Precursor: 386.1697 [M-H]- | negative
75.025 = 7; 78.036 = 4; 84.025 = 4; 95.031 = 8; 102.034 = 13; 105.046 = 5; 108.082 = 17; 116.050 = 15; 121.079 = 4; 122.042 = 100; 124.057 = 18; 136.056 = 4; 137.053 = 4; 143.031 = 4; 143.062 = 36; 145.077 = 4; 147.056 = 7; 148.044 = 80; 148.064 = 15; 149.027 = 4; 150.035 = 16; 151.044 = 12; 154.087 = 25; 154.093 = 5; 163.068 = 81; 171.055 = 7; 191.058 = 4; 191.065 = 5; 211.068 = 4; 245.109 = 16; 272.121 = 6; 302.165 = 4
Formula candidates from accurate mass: C18H24F3N3O3 (0.0 ppm), C14H26N7O4P (-3.6 ppm), C26H26ClN (+4.1 ppm), C18H27ClF5N (+4.5 ppm), C20H25N3O5 (-6.3 ppm); 80 CHNOPSFCl formulas within 10 ppm
Molecular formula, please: C18H24F3N3O3
MS2 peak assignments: 163.068 C9H8FN2-; 154.087 C8H12NO2-; 143.062 C9H7N2-; 116.050 C8H6N-; 108.082 C7H10N-
Which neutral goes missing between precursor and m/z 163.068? C9H15F2NO3
What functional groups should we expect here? carboxylic acid; amide; piperidine; pyrazole; trifluoromethyl
Structure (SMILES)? Cc1nn(CC(F)(F)F)c(C)c1C(C)C(=O)N1CCCC2(CC2C(=O)O)C1
Instrument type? Bruker timsTOF Pro 2
Which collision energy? 60 eV
CCS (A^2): 183.0
